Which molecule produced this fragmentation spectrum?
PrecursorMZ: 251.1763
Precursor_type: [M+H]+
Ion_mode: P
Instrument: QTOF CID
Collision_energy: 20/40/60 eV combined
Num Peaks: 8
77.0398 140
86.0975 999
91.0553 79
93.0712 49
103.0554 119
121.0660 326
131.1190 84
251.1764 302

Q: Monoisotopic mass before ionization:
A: 250.1681
Q: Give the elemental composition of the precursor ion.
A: C14H23N2O2+
Q: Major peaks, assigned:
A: 131.1190 C6H15N2O+; 121.0660 C8H9O+; 103.0554 C8H7+; 86.0975 C5H12N+; 77.0398 C6H5+
Q: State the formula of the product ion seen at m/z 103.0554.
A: C8H7+
Q: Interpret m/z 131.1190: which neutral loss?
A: C8H8O
Q: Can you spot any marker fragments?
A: 91.0553 = benzyl/tropylium; 77.0398 = phenyl
Q: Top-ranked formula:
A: C14H22N2O2
Q: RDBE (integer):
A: 5
Q: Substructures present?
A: amide; phenol; tertiary amine; benzene ring
Q: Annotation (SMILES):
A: CCN(CC)CC(=O)NC(C)c1cccc(O)c1
